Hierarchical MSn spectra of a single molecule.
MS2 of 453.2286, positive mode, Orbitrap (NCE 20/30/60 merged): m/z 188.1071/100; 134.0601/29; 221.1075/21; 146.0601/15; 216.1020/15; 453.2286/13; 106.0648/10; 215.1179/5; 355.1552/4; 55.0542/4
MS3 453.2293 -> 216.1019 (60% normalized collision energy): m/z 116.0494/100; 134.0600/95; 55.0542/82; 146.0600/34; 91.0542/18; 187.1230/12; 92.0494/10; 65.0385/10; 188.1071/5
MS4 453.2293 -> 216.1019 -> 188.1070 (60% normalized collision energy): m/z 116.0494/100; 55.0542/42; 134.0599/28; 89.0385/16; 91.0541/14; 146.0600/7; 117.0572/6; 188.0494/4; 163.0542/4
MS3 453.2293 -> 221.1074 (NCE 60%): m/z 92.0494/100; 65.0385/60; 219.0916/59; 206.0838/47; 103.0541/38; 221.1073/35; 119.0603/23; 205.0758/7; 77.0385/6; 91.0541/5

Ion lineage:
C28H29N4O2+ -(C15H15N3)-> C13H14NO2+ -(CO)-> C12H14NO+
C28H29N4O2+ -(C13H16N2O2)-> C15H13N2+
ADDUCT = [M+H]+
FORMULA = C28H28N4O2
SMILES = CC(C)C(C(=O)NC(Cc1ccccc1)c1nc2ccccc2[nH]1)N1Cc2ccccc2C1=O
